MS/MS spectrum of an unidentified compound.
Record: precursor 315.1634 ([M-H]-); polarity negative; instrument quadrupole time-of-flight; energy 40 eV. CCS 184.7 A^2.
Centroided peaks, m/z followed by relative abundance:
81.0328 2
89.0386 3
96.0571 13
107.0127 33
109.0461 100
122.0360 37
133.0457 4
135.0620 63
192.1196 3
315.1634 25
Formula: C17H21FN4O
Name: 4-[(3-fluorophenyl)methyl]-N-(1-methyl-1H-pyrazol-5-yl)piperidine-1-carboxamide
Smiles: Cn1nccc1NC(=O)N1CCC(Cc2cccc(F)c2)CC1
